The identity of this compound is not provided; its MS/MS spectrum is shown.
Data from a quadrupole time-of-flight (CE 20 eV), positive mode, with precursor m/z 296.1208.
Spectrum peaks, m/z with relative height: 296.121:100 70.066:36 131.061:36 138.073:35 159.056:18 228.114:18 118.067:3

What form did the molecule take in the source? [M+H]+. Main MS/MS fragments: 138.073 C5H10F2NO+, 131.061 C8H7N2+, 70.066 C4H8N+. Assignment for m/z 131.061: C8H7N2+. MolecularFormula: C14H15F2N3O2. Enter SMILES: O=C(Cc1n[nH]c2ccccc12)N1CCC(OC(F)F)C1.
